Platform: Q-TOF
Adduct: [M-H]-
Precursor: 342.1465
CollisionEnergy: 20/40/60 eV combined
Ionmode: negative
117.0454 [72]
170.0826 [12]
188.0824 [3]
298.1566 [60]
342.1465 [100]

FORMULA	C18H21N3O4
PRECURSOR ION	C18H20N3O4-
SMILES	CC(C(=O)N1CC2COCCC2(C(=O)O)C1)n1cnc2ccccc21
